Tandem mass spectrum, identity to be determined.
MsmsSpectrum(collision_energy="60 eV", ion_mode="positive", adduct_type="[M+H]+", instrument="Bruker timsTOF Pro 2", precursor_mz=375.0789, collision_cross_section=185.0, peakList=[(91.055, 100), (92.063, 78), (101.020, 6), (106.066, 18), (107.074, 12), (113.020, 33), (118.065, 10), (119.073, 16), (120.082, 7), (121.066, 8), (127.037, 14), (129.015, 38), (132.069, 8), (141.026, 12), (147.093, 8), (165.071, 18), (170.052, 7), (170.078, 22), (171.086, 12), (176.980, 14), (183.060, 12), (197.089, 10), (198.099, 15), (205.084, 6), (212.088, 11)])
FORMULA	C16H14F4N2O2S
SMILES	O=S(=O)(Nc1ccc2c(c1)CN(CC(F)F)C2)c1c(F)cccc1F
